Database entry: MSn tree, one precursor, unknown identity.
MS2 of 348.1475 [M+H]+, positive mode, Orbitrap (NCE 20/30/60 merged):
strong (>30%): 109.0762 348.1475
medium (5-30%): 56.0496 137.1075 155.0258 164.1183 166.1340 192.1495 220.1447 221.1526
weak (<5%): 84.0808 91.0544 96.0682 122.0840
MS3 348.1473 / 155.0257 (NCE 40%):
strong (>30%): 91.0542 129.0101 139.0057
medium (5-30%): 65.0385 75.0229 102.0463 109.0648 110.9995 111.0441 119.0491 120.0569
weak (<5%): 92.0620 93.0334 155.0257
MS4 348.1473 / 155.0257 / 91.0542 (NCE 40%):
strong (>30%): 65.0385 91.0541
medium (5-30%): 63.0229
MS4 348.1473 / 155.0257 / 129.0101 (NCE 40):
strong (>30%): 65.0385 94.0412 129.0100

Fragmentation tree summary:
C18H23ClN3O2+, minus C10H15N3O gives C8H8ClO+, minus CHClO gives C7H7+
C18H23ClN3O2+, minus C10H15N3O gives C8H8ClO+, minus C2H2 gives C6H6ClO+
FORMULA: C18H22ClN3O2
SMILES: CC(Oc1ccccc1Cl)C(=O)N1CCC(c2ccnn2C)CC1
